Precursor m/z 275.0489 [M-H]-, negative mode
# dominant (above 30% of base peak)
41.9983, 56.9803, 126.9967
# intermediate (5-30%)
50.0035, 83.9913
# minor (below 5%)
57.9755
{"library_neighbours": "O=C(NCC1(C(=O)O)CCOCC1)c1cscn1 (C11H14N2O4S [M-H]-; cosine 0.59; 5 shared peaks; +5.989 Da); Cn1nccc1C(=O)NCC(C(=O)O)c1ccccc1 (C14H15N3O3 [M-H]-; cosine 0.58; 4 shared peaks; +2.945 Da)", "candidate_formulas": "C10H16ClF3OS (-0.3 ppm), C11H14FO5P (-0.4 ppm), C8H13ClN6OS (+0.6 ppm), C13H12N2O3S (-2.5 ppm), C15H13ClO3 (+3.1 ppm); 23 CHNOPSFCl formulas within 5 ppm", "formula": "C13H12N2O3S", "fragments": "126.9967 C4H3N2OS-; 83.9913 C3H2NS-; 41.9983 CNO-", "diagnostic_ions": "41.9983 = cyanate", "smiles": "O=C(NCC(C(=O)O)c1ccccc1)c1cscn1", "instrument": "Orbitrap ID-X, MSn scans merged into one pseudo-MS2", "collision_energy": "stepped or merged NCE 15/20/40/60"}
